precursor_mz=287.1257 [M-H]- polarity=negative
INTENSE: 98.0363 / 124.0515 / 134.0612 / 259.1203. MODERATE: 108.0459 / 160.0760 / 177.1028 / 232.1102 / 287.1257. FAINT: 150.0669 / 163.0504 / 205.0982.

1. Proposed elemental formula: C13H16N6O2
2. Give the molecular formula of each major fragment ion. 205.0982 C11H13N2O2-; 177.1028 C10H13N2O-; 160.0760 C10H10NO-; 134.0612 C8H8NO-; 108.0459 C6H6NO-
3. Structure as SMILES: O=C(Cn1cnnn1)N1CCN(c2ccccc2O)CC1
4. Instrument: Bruker timsTOF Pro 2
5. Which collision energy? 20 eV
6. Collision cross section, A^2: 163.1
